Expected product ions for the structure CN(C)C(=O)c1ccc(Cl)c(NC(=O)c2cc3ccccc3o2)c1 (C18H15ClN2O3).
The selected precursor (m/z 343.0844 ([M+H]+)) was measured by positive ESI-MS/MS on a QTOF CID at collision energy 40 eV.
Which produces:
72.044 <0.12> [C3H6NO+],
91.018 <0.07>,
145.029 <0.14> [C9H5O2+],
154.006 <0.02> [C7H5ClNO+],
179.985 <0.05> [C8H3ClNO2+],
181.987 <0.02>,
206.060 <0.08> [C14H8NO+],
234.056 <0.62> [C15H8NO2+],
262.050 <1.00> [C16H8NO3+],
269.024 <0.02>,
270.030 <0.02> [C15H9ClNO2+],
298.026 <0.11> [C16H9ClNO3+],
307.108 <0.05> [C18H15N2O3+]
CCS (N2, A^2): 184.4
